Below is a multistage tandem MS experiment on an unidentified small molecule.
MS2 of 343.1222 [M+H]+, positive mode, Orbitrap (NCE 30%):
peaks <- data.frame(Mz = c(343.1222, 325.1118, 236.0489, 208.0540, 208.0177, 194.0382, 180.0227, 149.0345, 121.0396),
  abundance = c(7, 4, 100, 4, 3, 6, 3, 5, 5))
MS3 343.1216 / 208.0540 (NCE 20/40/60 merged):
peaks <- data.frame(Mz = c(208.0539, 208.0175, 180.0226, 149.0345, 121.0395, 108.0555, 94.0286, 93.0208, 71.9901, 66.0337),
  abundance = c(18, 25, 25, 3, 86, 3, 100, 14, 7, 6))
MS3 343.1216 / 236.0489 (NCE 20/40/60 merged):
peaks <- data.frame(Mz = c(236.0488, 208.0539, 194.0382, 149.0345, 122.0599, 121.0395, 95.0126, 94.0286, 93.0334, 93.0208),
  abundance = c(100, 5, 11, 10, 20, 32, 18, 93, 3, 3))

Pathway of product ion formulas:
C17H19N4O2S+, minus C8H9NO gives C9H10N3OS+
C17H19N4O2S+, minus C7H9N gives C10H10N3O2S+
- Provide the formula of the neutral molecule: C17H18N4O2S
- Propose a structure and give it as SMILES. CCn1c(SCC(=O)Nc2ccccc2C)nnc1-c1ccco1
